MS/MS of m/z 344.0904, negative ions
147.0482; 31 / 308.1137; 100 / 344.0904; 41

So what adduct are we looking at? [M+Cl]-
Formula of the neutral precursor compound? C13H21F2NO3S
Translate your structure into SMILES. O=C(CS(=O)(=O)C1CCCC1)NC1CCC(F)(F)CC1
Record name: 2-(cyclopentanesulfonyl)-N-(4,4-difluorocyclohexyl)acetamide
Which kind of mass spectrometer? Orbitrap ID-X
Which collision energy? NCE 20
